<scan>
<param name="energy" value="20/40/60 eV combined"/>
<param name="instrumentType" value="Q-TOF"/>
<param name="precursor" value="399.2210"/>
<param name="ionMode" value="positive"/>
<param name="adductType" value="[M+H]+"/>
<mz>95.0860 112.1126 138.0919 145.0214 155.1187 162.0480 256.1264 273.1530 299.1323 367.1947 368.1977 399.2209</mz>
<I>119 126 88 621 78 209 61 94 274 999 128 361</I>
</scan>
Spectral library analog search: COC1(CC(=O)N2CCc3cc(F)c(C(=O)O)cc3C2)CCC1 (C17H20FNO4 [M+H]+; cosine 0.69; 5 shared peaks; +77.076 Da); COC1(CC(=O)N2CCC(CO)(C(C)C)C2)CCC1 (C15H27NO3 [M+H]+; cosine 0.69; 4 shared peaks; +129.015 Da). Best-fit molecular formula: C19H28F2N4O3. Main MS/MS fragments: 367.1947 C18H25F2N4O2+, 299.1323 C13H17F2N4O2+, 162.0480 C5H6F2N3O+, 145.0214 C5H3F2N2O+, 112.1126 C7H14N+. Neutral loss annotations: CH4O (methanol) to 367.1947. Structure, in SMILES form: CCC1CN(C(=O)CC2(OC)CCC2)CCC1NC(=O)c1cc(C(F)F)[nH]n1.
